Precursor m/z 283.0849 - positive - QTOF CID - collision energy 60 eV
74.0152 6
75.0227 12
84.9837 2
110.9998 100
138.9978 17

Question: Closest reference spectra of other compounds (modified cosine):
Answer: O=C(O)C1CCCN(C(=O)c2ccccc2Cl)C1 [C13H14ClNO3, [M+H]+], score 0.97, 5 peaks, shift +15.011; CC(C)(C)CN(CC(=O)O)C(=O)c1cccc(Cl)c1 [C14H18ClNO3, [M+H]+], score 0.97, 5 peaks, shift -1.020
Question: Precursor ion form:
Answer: [M+H]+
Question: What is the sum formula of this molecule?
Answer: C13H15ClN2O3
Question: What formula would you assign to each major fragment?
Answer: 110.9998 C6H4Cl+; 75.0227 C6H3+; 74.0152 C6H2+
Question: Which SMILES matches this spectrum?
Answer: Clc1cccc(C(=O)N2CCOC(C(=O)NC)C2)c1
